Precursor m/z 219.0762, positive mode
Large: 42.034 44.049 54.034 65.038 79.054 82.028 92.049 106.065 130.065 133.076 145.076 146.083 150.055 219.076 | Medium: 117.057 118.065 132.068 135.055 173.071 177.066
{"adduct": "[M+H]+", "neutral_mass": "218.0691", "candidate_formulas": "C9H12F2N2S (0.0 ppm), C11H10N2O3 (-1.0 ppm), C8H14ClF3O (+1.8 ppm), C7H14F3O2P (+2.6 ppm), C6H10F4N2O2 (+5.0 ppm); 6 CHNOPSFCl formulas within 5 ppm", "formula": "C11H10N2O3", "fragments": "133.076 C8H9N2+; 106.065 C7H8N+; 44.049 C2H6N+", "smiles": "CC1=NN(c2ccc(C(=O)O)cc2)C(=O)C1", "instrument": "Orbitrap ID-X", "collision_energy": "45% (normalized)"}
